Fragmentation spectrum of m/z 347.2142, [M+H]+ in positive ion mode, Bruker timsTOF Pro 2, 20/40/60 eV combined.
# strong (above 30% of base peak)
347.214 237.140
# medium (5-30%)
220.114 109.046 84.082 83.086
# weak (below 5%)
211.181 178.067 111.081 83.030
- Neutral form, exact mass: 346.2057
- Annotated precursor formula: C20H28FN2O2+
- For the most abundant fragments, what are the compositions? 237.140 C13H18FN2O+, 220.114 C13H15FNO+, 109.046 C7H6F+, 84.082 C5H10N+, 83.086 C6H11+
- formula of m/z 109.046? C7H6F+
- The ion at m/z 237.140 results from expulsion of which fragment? C7H10O
- Key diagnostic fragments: 109.046 = fluorobenzyl, 84.082 = tetrahydropyridinium (piperidine type)
- what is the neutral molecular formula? C20H27FN2O2
- From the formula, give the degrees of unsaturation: 8
- Which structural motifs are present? amide; benzene ring; piperidine; aryl fluoride
- Connectivity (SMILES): c1(CC(=O)N2CCC(NC(=O)C3CCCCC3)CC2)cccc(F)c1
